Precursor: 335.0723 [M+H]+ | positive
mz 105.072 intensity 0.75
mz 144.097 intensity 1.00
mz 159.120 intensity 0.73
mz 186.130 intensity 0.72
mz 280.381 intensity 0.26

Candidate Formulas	C15H14F4O2S (-0.1 ppm), C15H15ClN4OS (-1.5 ppm), C12H15FN2O6S (+4.6 ppm), C7H11ClF4N8O (-9.1 ppm); 103 CHNOPSFCl formulas within 10 ppm
Formula	C15H15ClN4OS
Smiles	C(=O)(c1snnc1C)N1CCN(C2CC2)c2ccc(Cl)cc21
Instrument	Bruker timsTOF Pro 2
Collision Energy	60 eV
Ccs	262.6
